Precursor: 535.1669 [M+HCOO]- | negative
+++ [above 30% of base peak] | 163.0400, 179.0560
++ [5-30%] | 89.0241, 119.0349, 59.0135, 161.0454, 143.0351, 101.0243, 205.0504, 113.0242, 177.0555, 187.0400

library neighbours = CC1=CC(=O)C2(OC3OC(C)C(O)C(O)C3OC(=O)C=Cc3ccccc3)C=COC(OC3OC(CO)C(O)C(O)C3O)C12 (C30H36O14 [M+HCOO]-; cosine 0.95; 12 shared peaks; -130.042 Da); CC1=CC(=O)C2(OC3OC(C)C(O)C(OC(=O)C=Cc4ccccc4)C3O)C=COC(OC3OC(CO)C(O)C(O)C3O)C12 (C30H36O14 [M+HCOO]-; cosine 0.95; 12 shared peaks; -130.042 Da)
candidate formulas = C21H30O13 (+0.1 ppm), C18H31ClN8O2S2 (-2.6 ppm), C20H33F3O6S2 (+3.3 ppm); 187 CHNOPSFCl formulas within 5 ppm
formula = C21H30O13
precursor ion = C22H31O15-
class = Terpene glycosides
np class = Terpenoids / Monoterpenoids / Iridoids monoterpenoids
groups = ketone; alcohol; glycoside
name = Teucardoside
smiles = CC1=CC(=O)C2(OC3OC(C)C(O)C(O)C3O)C=COC(OC3OC(CO)C(O)C(O)C3O)C12
main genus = Teucrium
instrument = Orbitrap ID-X
collision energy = NCE 20%
